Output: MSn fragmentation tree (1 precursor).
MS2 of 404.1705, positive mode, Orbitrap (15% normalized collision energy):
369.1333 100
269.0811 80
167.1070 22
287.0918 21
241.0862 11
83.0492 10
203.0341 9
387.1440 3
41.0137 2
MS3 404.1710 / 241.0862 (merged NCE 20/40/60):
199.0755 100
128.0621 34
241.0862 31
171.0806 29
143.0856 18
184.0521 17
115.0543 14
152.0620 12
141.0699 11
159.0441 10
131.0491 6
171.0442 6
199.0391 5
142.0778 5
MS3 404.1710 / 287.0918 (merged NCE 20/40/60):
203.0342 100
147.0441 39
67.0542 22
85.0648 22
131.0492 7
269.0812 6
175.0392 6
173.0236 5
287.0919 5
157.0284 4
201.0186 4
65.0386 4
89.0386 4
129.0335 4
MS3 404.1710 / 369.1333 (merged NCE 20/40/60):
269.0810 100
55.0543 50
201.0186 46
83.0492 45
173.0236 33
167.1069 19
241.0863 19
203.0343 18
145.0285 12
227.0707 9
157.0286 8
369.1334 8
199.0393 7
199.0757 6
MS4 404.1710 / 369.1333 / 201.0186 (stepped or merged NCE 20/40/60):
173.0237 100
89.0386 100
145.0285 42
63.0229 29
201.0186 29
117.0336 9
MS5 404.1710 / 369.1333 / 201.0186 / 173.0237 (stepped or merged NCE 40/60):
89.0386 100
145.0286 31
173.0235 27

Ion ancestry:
C21H26NO7+, minus C6H13NO4 gives C15H13O3+
C21H26NO7+, minus C5H11NO2 gives C16H15O5+
C21H26NO7+, minus H5NO gives C21H21O6+, minus C10H16O2 gives C11H5O4+, minus CO gives C10H5O3+
Which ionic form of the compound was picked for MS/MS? [M+NH4]+. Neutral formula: C21H22O7. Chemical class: Phenylpropanoids and polyketides > Coumarins and derivatives > Furanocoumarins. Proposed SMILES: CC=C(C)C(=O)OC(COc1c2occc2cc2ccc(=O)oc12)C(C)(C)O. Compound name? Tomasin.
